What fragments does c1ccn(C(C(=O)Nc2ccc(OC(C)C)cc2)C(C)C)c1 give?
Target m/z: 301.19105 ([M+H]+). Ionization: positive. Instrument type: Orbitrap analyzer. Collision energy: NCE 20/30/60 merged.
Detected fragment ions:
m=55.05393 i=22
m=68.04907 i=6
m=80.04903 i=17
m=94.06468 i=5
m=107.07246 i=7
m=108.04392 i=5
m=122.09613 i=100
m=301.19138 i=8
